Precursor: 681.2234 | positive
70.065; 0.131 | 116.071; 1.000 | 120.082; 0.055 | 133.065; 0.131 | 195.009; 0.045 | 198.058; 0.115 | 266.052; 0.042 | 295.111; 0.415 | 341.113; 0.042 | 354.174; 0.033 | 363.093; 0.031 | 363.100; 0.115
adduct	[2M+H]+
formula	C15H20N2O5S
precursor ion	C30H41N4O10S2+
fragments	295.111 C14H19N2O3S+, 133.065 C9H9O+, 116.071 C5H10NO2+
groups	carboxylic acid, amide, sulfonamide, benzene ring, pyrrolidine
smiles	CNS(=O)(=O)c1ccc(CCC(=O)N2CCCC2C(=O)O)cc1
instrument	Bruker timsTOF Pro 2
collision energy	60 eV
ccs	234.8
